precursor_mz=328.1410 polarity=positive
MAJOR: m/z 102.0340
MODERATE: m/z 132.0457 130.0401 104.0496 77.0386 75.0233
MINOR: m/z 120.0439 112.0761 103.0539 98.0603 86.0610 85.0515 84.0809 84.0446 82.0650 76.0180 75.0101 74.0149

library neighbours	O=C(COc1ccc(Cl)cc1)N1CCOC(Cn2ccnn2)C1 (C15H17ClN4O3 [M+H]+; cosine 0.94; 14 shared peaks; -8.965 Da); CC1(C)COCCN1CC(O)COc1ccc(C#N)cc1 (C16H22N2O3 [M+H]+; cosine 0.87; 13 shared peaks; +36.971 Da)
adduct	[M+H]+
formula	C16H17N5O3
diagnostic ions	77.0386 = phenyl
smiles	N#Cc1ccc(OCC(=O)N2CCOC(Cn3ccnn3)C2)cc1
instrument	Bruker timsTOF Pro 2
collision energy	60 eV
ccs	167.9
